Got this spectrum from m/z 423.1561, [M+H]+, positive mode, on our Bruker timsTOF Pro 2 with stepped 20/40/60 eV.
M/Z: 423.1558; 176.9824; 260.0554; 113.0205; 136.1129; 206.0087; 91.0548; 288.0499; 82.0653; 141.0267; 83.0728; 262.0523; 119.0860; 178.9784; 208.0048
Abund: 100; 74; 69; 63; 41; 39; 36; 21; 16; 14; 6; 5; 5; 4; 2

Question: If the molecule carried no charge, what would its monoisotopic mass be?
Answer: 422.1476
Question: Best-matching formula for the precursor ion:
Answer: C21H25F2N2O3S+
Question: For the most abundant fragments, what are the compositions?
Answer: 288.0499 C12H12F2NO3S+, 260.0554 C11H12F2NO2S+, 206.0087 C7H6F2NO2S+, 176.9824 C6H3F2O2S+, 113.0205 C6H3F2+
Question: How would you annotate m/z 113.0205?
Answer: C6H3F2+
Question: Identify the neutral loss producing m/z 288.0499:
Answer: C9H13N
Question: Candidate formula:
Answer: C21H24F2N2O3S
Question: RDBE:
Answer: 10
Question: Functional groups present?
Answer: amide, sulfonamide, benzene ring, piperidine, aryl fluoride
Question: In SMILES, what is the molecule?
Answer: O=C(NCCCc1ccccc1)C1CCN(S(=O)(=O)c2ccc(F)c(F)c2)CC1
Question: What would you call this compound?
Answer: 1-(3,4-difluorobenzenesulfonyl)-N-(3-phenylpropyl)piperidine-4-carboxamide
